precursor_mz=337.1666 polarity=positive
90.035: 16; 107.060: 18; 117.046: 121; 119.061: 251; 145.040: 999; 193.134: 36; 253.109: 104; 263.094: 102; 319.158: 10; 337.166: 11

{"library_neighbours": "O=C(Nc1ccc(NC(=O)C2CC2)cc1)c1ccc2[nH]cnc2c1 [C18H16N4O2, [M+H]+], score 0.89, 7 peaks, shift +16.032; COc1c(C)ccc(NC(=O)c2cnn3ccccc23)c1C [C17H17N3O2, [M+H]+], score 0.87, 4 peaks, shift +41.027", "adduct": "[M+H]+", "formula": "C19H20N4O2", "precursor_ion": "C19H21N4O2+", "fragments": "145.040 C8H5N2O+; 119.061 C7H7N2+; 117.046 C7H5N2+", "groups": "amide; benzene ring; imidazole", "smiles": "CC(C)(C)C(=O)Nc1ccc(NC(=O)c2ccc3[nH]cnc3c2)cc1", "instrument": "Bruker timsTOF Pro 2", "collision_energy": "40 eV", "ccs": "181.0"}
